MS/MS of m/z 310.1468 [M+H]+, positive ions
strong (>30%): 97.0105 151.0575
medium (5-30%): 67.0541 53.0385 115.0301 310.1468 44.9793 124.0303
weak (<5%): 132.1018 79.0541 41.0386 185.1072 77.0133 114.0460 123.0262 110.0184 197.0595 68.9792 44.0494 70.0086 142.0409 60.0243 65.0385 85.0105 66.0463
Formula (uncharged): C16H23NO3S
Anyone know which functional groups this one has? amide; thiophene
Candidate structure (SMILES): CN(CC1COCCO1)C(=O)C1(c2cccs2)CCCC1
MS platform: Orbitrap ID-X, MSn scans merged into one pseudo-MS2
Energy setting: stepped or merged NCE 20/30/40/60
